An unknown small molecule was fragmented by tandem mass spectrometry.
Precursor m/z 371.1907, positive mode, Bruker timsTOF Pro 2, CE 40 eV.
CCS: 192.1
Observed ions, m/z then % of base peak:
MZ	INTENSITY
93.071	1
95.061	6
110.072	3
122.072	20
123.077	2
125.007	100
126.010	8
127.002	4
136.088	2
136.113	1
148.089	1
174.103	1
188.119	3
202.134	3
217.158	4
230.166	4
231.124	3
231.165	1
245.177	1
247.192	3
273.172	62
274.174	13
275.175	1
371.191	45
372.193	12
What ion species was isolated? [M+H]+. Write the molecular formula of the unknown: C20H26N4OS. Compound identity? 3-methyl-8-(6-methylpyridazin-3-yl)-2-(5-methylthiophene-2-carbonyl)-2,8-diazaspiro[4.5]decane. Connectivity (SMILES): c1cc(C(=O)N2CC3(CCN(c4ccc(C)nn4)CC3)CC2C)sc1C.
